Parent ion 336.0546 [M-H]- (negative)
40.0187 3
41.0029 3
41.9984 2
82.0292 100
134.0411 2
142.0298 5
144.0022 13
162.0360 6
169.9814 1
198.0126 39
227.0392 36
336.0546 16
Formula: C15H13ClFN3O3
Precursor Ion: C15H12ClFN3O3-
Fragments: 227.0392 C10H9ClFN2O-; 198.0126 C9H6ClFNO-; 82.0292 C4H4NO-
Smiles: Cc1cc(C(=O)N2CC(C(=O)Nc3ccc(F)c(Cl)c3)C2)no1
Instrument: Orbitrap ID-X, MSn scans merged into one pseudo-MS2
Collision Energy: merged NCE 20/30/40/60
